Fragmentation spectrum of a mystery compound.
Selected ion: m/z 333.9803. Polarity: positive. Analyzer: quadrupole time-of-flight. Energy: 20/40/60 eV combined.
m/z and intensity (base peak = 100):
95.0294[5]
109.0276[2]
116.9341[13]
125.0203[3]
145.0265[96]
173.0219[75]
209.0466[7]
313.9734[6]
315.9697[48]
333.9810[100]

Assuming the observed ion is [M+H]+, M is 333.9803 - 1.0073 = 332.9730 Da.
Elemental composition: C11H7BrF3N3O, +1.7 ppm, RDBE 8.
Main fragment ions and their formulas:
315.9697 C11H6BrF3N3+, loss of water (H2O)
313.9734 C11H7BrF2N3O+, loss of hydrogen fluoride (FH)
173.0219 C8H4F3O+, loss of C3H4BrN3
145.0265 C7H4F3+, loss of C4H4BrN3O
125.0203 C7H3F2+, loss of C4H5BrFN3O
Compound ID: N-(4-bromo-1H-pyrazol-3-yl)-3-(trifluoromethyl)benzamide; molecular formula C11H7BrF3N3O; SMILES O=C(Nc1n[nH]cc1Br)c1cccc(C(F)(F)F)c1
